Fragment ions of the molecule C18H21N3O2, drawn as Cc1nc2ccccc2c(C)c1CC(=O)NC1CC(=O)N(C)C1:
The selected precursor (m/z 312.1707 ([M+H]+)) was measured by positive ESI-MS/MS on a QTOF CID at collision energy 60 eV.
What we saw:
strong (>30%): 170.0972 [C12H12N+] 171.1045 [C12H13N+]
medium (5-30%): 70.0653 [C4H8N+] 98.0607 [C5H8NO+] 128.0628 129.0699 130.0657 142.0656 [C10H8N+] 143.0733 [C10H9N+] 154.0658 [C11H8N+] 155.0725 [C11H9N+] 156.0814 [C11H10N+] 157.0883 [C11H11N+] 168.0817 [C12H10N+] 198.0915 [C13H12NO+]
weak (<5%): 115.0549 127.0550 [C10H7+] 131.0738 144.0806 [C10H10N+] 169.0893 [C12H11N+]
